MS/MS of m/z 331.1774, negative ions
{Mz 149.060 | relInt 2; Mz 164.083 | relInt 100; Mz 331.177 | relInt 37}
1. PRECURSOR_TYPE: [M-H]-
2. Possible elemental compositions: C17H24N4O3 (-0.5 ppm), C12H27F3N4OS (-3.3 ppm), C14H25FN4O4 (-3.9 ppm), C15H23F3N4O (+6.9 ppm); 25 CHNOPSFCl formulas within 10 ppm
3. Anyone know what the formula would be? C17H24N4O3
4. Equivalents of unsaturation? 8
5. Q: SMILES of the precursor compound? CC(=O)N(C)c1ccc(NC(=O)NC2CCCC3OCCC23)cn1
6. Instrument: Bruker timsTOF Pro 2
7. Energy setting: 20 eV
8. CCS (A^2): 200.6
